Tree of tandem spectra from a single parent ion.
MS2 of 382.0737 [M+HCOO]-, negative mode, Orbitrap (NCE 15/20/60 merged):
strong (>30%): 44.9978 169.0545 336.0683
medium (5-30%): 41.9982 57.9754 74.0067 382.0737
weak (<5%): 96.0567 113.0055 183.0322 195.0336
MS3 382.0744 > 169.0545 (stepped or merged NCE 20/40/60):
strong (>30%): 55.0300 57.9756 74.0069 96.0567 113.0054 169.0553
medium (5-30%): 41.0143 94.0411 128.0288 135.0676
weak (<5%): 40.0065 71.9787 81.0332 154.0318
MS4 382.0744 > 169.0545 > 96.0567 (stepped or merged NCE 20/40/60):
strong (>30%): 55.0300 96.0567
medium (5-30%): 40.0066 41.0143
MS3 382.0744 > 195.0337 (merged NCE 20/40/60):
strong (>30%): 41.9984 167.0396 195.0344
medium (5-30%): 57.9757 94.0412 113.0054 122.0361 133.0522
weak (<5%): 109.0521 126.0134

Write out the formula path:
C15H17ClN5O3S- -(C7H7N3O3S)-> C8H10ClN2-
C15H17ClN5O3S- -(C6H9N3O2S)-> C9H8ClN2O-
FORMULA: C14H16ClN5OS
SMILES: Cc1nnc(N2CC(NC(=O)NCc3ccc(Cl)cc3)C2)s1
